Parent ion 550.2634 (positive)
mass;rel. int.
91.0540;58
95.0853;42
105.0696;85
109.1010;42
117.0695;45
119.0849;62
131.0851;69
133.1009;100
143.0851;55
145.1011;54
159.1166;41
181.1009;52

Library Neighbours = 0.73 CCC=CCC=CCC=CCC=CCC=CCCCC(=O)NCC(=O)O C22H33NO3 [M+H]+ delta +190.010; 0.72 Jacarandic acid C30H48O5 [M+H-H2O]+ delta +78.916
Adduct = [M+NH4]+
Candidate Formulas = C21H38F6O6S (+0.5 ppm), C28H36O10 (-2.4 ppm), C19H38F2N6O5S2 (-3.3 ppm), C25H36F3N2O5P (-3.4 ppm), C23H27F3N10O2 (+4.7 ppm); 187 CHNOPSFCl formulas within 5 ppm
Formula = C28H36O10
Fragments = 181.1009 C14H13+; 145.1011 C11H13+; 143.0851 C11H11+; 133.1009 C10H13+; 131.0851 C10H11+; 119.0849 C9H11+; 105.0696 C8H9+; 91.0540 C7H7+
Class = Prenol lipids / Terpene lactones
Groups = carboxylic acid, ester, lactone
Smiles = C=C1CCC2C(C)(COC(=O)CCC(=O)O)C(OC(=O)CCC(=O)O)CCC2(C)C1C=CC1=CCOC1=O
Name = Dehydroandrographolide succinate
Instrument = Orbitrap ID-X
Collision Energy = 60% (normalized)
